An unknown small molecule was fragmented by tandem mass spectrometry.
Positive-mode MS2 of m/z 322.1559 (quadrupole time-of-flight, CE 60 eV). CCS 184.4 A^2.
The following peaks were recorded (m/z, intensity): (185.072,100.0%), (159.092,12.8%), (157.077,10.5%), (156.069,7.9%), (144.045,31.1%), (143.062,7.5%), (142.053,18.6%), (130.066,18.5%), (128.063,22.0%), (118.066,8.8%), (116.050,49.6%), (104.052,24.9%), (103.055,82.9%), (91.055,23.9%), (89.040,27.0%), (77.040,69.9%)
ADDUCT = [M+H]+
FORMULA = C19H19N3O2
SMILES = Cc1nn(-c2ccccc2)cc1C(=O)NC(CO)c1ccccc1
